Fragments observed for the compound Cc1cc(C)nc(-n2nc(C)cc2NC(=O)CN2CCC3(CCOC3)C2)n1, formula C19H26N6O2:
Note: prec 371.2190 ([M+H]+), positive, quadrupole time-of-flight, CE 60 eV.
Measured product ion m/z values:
strong (>30%): 97.066 140.108
medium (5-30%): 204.125 110.098 123.080 79.056
weak (<5%): 108.082 69.071
CCS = 190.4
